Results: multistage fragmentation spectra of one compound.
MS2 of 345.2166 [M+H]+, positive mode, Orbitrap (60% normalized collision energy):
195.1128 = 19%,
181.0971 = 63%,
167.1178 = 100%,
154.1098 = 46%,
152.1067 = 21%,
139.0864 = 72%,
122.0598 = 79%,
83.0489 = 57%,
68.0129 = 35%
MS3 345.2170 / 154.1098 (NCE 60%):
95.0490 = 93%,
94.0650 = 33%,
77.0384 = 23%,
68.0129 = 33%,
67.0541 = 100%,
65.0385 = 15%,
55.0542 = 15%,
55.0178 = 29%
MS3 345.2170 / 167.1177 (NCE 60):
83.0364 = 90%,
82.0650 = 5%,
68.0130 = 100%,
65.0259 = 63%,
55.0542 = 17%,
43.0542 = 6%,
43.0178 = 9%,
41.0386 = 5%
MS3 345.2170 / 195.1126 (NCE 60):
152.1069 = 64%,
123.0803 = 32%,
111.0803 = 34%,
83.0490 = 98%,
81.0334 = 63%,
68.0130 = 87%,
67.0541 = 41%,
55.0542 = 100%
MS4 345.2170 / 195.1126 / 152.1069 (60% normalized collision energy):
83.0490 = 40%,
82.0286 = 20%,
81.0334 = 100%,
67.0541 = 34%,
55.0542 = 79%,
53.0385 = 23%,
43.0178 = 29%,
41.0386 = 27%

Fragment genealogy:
C20H29N2O3+, minus C12H15O2 gives C8H14N2O+
C20H29N2O3+, minus C11H14O2 gives C9H15N2O+
C20H29N2O3+, minus C10H14O gives C10H15N2O2+, minus CHNO gives C9H14NO+
1. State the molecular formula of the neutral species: C20H28N2O3
2. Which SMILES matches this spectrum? Cc1ccc(C(C)C)c(OCC(=O)NN=C2CC(=O)CC(C)(C)C2)c1
